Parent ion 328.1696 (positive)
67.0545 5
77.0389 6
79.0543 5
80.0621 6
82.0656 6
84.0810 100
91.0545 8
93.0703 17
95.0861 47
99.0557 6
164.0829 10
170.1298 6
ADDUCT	[M+H]+
FORMULA	C15H25N3O3S
PRECURSOR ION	C15H26N3O3S+
FRAGMENTS	95.0861 C7H11+, 93.0703 C7H9+, 91.0545 C7H7+, 84.0810 C5H10N+, 80.0621 C6H8+
DIAGNOSTIC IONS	84.0810 = tetrahydropyridinium (piperidine type)
GROUPS	sulfonamide, urea, piperidine
SMILES	C1CC(N2CCNC2=O)CN(S(=O)(=O)C2CC3CCCC32)C1
INSTRUMENT	Bruker timsTOF Pro 2
COLLISION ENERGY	60 eV
CCS	173.2
